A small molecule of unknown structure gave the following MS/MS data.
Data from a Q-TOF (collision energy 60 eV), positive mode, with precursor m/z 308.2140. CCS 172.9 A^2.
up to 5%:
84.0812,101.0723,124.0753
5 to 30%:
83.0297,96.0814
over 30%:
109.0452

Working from [M+H]+: M = 308.2140 - 1.0073 = 307.2067 Da.
Accurate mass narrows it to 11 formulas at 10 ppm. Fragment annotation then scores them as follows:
C17H26FN3O +2.4 ppm, 100%
C20H25N3 +6.1 ppm, 14%
C10H23F2N9 +7.4 ppm, 22%
The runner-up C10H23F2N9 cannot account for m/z 101.0723, which C17H26FN3O explains as C4H9N2O+.
Best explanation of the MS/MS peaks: C17H26FN3O (+2.4 ppm, RDBE 6).
Identify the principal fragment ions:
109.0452 C7H6F+, loss of C10H21N3O; fluorobenzyl
96.0814 C6H10N+, loss of C11H17FN2O
84.0812 C5H10N+, loss of C12H17FN2O; tetrahydropyridinium (piperidine type)
Putative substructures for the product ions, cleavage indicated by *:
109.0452 *C(*)c1cccc(F)c1
96.0814 *CN1CCC(*)CC1
84.0812 *C1CCN(*)CC1
Spectrum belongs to 2-(4-{[1-(3-fluorophenyl)propyl]amino}piperidin-1-yl)-N-methylacetamide (C17H26FN3O); structure given as CCC(NC1CCN(CC(=O)NC)CC1)c1cccc(F)c1.
